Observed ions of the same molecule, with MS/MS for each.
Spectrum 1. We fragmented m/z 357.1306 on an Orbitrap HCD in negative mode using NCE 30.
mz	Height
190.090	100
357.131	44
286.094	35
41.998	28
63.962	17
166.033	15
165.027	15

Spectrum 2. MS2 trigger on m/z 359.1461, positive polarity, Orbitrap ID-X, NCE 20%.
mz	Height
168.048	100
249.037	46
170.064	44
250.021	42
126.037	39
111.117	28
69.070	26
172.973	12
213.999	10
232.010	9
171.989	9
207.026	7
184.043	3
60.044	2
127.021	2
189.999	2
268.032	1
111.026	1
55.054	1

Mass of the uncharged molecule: 358.1379 from 357.1306 as [M-H]-, 358.1388 from 359.1461 as [M+H]+.
formula	C16H26N2O3S2
fragments	from the [M+H]+ precursor, 170.064 C8H12NOS+; 168.048 C8H10NOS+; 126.037 C6H8NS+; 111.117 C8H15+; 69.070 C5H9+
smiles	CC(=O)NCCc1ccc(S(=O)(=O)NC2CCCCCCC2)s1
